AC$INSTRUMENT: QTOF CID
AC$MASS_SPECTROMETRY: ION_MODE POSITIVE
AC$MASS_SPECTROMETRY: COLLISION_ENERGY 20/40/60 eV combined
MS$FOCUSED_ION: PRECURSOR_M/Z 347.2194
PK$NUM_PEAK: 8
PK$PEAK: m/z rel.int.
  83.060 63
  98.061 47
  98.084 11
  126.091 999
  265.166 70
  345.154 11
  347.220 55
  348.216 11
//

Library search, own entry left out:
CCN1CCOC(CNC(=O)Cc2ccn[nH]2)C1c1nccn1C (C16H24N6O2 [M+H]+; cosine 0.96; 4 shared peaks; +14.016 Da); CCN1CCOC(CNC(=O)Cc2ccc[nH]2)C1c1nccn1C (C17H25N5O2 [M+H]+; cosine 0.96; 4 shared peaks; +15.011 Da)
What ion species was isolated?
[M+H]+
State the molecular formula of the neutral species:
C17H26N6O2
Parent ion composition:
C17H27N6O2+
Interpreted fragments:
265.166 C13H21N4O2+; 126.091 C7H12NO+; 83.060 C4H7N2+
What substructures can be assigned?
amide; tertiary amine; morpholine; imidazole; pyrazole
Molecular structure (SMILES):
Cn1nccc1CC(=O)NCC1OCCN(CC)C1c1nccn1C
Name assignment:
N-{[(2S,3S)-4-ethyl-3-(1-methyl-1H-imidazol-2-yl)morpholin-2-yl]methyl}-2-(1-methyl-1H-pyrazol-5-yl)acetamide
